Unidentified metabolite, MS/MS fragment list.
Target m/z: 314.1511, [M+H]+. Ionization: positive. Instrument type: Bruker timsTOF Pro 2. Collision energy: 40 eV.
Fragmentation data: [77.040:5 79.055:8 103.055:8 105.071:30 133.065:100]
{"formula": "C17H19N3O3", "smiles": "CCc1ccc(C(=O)N2CCN(C(=O)c3ccon3)CC2)cc1"}
